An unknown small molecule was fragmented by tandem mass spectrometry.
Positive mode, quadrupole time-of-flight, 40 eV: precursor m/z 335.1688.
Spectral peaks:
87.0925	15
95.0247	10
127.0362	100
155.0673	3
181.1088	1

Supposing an [M+H]+ ion, M works out to 335.1688 - 1.0073 = 334.1615 Da.
36 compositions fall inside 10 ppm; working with C17H20F2N4O (+3.0 ppm; RDBE 9).
Assign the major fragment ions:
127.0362 C7H5F2+, loss of C10H16N4O
95.0247 C4H3N2O+, loss of C13H18F2N2
87.0925 C4H11N2+, loss of C13H10F2N2O
Everything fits 1-[1-(2,4-difluorophenyl)propyl]-4-(1H-pyrazole-4-carbonyl)piperazine, C17H20F2N4O, SMILES CCC(c1ccc(F)cc1F)N1CCN(C(=O)c2cn[nH]c2)CC1.
